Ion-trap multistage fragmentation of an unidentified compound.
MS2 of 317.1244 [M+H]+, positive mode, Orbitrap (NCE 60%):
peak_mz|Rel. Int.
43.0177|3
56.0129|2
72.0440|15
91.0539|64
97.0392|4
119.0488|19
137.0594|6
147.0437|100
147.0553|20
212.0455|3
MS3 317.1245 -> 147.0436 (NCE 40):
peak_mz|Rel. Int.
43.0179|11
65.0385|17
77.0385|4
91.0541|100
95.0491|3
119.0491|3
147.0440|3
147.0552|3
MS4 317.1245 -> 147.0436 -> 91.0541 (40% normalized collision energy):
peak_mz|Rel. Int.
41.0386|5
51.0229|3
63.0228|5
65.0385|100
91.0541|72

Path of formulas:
C15H17N4O4+ -(C6H10N4O2)-> C9H7O2+ -(C2O2)-> C7H7+
{"formula": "C15H16N4O4", "smiles": "COc1nc(CNC(=O)c2ccc(C(C)=O)cc2)nc(OC)n1"}
